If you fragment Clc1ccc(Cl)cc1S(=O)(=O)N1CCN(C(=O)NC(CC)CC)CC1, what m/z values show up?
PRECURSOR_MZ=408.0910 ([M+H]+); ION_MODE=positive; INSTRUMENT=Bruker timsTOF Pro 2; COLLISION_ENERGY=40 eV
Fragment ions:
85.076 100
86.084 67
208.923 4
295.007 31
